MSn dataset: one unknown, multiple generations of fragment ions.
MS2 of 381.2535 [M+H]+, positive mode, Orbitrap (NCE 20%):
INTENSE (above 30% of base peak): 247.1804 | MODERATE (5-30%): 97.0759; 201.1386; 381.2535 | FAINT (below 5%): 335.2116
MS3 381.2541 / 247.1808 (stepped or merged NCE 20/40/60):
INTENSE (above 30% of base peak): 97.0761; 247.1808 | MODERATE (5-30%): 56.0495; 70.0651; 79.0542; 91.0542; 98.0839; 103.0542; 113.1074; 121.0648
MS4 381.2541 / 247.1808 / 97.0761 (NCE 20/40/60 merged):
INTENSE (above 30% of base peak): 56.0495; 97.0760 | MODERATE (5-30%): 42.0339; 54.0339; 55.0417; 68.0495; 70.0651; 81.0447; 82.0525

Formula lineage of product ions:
C24H33N2O2+, minus C9H10O gives C15H23N2O+, minus C10H14O gives C5H9N2+
FORMULA: C24H32N2O2
CLASS: Organooxygen compounds / Carbonyl compounds
SMILES: CCOC(CN1CCN(CC(C)C(=O)c2ccccc2)CC1)c1ccccc1
NAME: Eprazinone
